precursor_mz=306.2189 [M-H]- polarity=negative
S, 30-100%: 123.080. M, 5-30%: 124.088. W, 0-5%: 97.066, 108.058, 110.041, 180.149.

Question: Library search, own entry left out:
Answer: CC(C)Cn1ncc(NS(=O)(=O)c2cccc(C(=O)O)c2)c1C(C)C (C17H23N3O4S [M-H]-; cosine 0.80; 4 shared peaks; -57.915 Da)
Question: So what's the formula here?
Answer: C17H29N3O2
Question: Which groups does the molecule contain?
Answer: amide, alcohol, pyrazole
Question: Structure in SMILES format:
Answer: CC(C)Cn1ncc(NC(=O)C(C)(O)C2CCC2)c1C(C)C
Question: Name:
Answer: 2-cyclobutyl-2-hydroxy-N-[1-(2-methylpropyl)-5-(propan-2-yl)-1H-pyrazol-4-yl]propanamide
Question: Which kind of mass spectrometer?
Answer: Bruker timsTOF Pro 2
Question: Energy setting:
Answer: 40 eV
Question: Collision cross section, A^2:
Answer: 181.6
